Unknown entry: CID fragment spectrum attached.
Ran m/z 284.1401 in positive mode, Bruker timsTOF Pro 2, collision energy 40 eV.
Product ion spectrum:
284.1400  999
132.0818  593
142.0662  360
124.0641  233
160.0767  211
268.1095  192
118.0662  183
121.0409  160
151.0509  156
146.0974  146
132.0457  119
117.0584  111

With [M+H]+ as the ion type, we get M = 284.1401 - 1.0073 = 283.1328.
Candidates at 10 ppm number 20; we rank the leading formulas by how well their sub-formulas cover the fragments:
C16H17N3O2 +2.6 ppm, 100%
C9H14FN9O +8.1 ppm, 100%
C7H19FN7O2P +2.2 ppm, 87%
C11H18ClN7 +5.7 ppm, 85%
Result: C16H17N3O2 (+2.6 ppm, RDBE 10). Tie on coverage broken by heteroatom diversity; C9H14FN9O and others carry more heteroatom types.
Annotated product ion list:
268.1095 C15H14N3O2+, loss of CH4
160.0767 C10H10NO+, loss of C6H8N2O
142.0662 C10H8N+, loss of C6H10N2O2
132.0818 C9H10N+, loss of C7H8N2O2
124.0641 C6H8N2O+, loss of C10H10NO
121.0409 C6H5N2O+, loss of C10H13NO
118.0662 C8H8N+, loss of C8H10N2O2
Formula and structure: C16H17N3O2; O=C(c1cnc2n1CCOC2)N1CC(C)c2ccccc21
